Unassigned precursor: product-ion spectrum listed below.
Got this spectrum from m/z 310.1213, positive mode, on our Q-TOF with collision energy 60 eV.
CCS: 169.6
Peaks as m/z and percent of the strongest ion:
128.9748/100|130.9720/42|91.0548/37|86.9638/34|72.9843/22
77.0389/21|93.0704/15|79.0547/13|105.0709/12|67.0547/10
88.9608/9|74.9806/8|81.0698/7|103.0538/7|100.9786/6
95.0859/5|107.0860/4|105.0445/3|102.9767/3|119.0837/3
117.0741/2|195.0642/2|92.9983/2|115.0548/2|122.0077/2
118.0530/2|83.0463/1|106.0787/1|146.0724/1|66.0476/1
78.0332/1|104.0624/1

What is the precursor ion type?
[M+H]+
Can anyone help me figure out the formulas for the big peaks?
128.9748 C5H2ClO2+, 105.0709 C8H9+, 93.0704 C7H9+, 91.0548 C7H7+, 79.0547 C6H7+, 77.0389 C6H5+, 72.9843 C3H2Cl+, 67.0547 C5H7+
Molecular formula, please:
C16H20ClNO3
Chemical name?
2-(2-chlorofuran-3-carbonyl)-1-(oxan-4-yl)-2-azaspiro[3.3]heptane
Give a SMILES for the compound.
O=C(c1ccoc1Cl)N1CC2(CCC2)C1C1CCOCC1
